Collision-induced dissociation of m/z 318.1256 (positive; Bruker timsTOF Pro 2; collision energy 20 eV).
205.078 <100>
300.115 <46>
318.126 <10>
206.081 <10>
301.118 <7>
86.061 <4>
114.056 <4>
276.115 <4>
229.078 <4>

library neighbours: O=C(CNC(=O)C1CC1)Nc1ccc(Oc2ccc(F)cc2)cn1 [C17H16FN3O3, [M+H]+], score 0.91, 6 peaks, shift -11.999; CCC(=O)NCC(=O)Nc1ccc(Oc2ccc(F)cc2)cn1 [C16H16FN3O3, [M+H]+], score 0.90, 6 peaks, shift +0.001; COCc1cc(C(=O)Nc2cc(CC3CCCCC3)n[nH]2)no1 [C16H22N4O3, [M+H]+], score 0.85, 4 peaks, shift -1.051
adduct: [M+H]+
neutral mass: 317.1176
candidate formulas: C11H19F4N3OS (-0.5 ppm), C16H16FN3O3 (+2.4 ppm), C9H13F2N9O2 (+7.2 ppm); 51 CHNOPSFCl formulas within 10 ppm
formula: C16H16FN3O3
smiles: CC(=O)NC(C)C(=O)Nc1ccc(Oc2ccc(F)cc2)cn1
name: 2-acetamido-N-[5-(4-fluorophenoxy)pyridin-2-yl]propanamide
